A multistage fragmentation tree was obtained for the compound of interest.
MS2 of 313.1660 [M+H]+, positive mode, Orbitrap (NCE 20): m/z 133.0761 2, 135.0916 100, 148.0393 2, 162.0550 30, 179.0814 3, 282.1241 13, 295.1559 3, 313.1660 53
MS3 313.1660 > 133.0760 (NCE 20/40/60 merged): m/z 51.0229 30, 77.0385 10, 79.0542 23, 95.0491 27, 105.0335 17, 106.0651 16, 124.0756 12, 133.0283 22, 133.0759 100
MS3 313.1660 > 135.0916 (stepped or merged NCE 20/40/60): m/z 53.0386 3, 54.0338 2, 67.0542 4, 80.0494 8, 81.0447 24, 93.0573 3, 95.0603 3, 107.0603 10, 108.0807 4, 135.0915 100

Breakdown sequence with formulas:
C17H21N4O2+ -(C9H12N2O2)-> C8H9N2+
C17H21N4O2+ -(C9H10N2O2)-> C8H11N2+
MolecularFormula:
C17H20N4O2
Compound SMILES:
CNC(=O)c1cccc(C(=O)N2CCCCC2c2ccn[nH]2)c1
